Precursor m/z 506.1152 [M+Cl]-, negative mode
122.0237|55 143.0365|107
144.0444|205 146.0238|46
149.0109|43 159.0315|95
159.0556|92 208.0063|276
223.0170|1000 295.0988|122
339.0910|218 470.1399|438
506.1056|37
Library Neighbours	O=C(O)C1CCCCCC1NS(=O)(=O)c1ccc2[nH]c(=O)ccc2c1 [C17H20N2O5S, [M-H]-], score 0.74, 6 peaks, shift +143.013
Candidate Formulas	C23H25N3O6S (-1.3 ppm), C15H25Cl2F2N9O2 (-3.9 ppm), C13H20F3N9O7 (+4.3 ppm); 151 CHNOPSFCl formulas within 5 ppm
Formula	C23H25N3O6S
Groups	amide, methoxy, sulfonamide, benzene ring, pyridine, piperidine
Smiles	COc1ccc(NC(=O)C2CCN(S(=O)(=O)c3ccc4[nH]c(=O)ccc4c3)CC2)c(OC)c1
Instrument	Orbitrap ID-X
Collision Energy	merged NCE 15/20/60
